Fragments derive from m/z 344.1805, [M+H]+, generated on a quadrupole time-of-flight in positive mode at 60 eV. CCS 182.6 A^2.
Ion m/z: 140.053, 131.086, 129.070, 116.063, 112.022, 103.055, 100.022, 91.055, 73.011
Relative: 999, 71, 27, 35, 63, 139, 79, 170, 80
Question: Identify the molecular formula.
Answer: C19H25N3OS
Question: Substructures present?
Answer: amide, secondary amine, benzene ring, thiazole
Question: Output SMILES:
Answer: Cc1csc(C(C)(C)NCC(=O)NC2(c3ccccc3)CCC2)n1
